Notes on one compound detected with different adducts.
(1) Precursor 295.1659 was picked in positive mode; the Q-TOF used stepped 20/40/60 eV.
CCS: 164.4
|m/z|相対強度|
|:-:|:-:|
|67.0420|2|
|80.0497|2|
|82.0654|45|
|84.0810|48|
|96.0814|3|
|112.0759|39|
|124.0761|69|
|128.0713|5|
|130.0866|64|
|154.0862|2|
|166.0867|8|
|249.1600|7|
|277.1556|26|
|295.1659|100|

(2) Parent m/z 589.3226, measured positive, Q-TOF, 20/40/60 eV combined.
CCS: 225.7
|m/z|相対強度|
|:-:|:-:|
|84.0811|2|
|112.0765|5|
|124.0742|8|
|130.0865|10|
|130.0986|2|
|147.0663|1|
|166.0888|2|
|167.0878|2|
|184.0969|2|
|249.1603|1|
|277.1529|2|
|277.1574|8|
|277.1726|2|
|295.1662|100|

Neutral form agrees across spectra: 294.1586 from 295.1659 as [M+H]+, 294.1577 from 589.3226 as [2M+H]+.
- Formula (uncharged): C15H22N2O4
- Interpreted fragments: from the [2M+H]+ precursor, 295.1662 C15H23N2O4+; 130.0865 C6H12NO2+; 124.0742 C7H10NO+; 112.0765 C6H10NO+
- Give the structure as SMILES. Cc1noc(C)c1C(C)CC(=O)N1CCCC(C(=O)O)C1
